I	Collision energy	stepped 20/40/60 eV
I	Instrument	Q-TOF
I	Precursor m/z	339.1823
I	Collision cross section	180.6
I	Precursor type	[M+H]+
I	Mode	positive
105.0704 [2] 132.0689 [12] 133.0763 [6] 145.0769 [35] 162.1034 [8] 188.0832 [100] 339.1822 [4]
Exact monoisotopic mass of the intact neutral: 338.1743. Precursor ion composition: C19H23N4O2+. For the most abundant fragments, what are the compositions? 188.0832 C10H10N3O+, 145.0769 C9H9N2+, 132.0689 C8H8N2+. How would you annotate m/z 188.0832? C10H10N3O+. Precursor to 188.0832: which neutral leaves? C9H13NO. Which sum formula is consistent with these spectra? C19H22N4O2. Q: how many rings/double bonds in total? 11. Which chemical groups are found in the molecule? methoxy; urea; benzene ring; pyridine; imidazole. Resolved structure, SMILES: COCc1ccccc1CNC(=O)NCCc1cn2ccccc2n1.
